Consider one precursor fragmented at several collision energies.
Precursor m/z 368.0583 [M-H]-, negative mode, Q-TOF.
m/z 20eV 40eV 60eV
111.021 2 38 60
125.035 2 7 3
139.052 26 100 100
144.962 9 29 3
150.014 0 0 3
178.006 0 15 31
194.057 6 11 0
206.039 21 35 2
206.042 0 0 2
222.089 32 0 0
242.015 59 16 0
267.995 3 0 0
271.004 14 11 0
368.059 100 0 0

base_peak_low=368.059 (C16H16Cl2N3O3-); base_peak_high=139.052 (C6H7N2O2-)
1. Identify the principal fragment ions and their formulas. 271.004 C11H9Cl2N2O2-, 242.015 C11H10Cl2NO-, 222.089 C10H12N3O3-, 206.039 C11H9ClNO-, 194.057 C8H8N3O3-, 178.006 C9H5ClNO-, 144.962 C6H3Cl2-, 139.052 C6H7N2O2-
2. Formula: C16H17Cl2N3O3
3. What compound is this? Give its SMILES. O=C1CC(NC(=O)C2CCCN2C(=O)c2cc(Cl)cc(Cl)c2)CN1
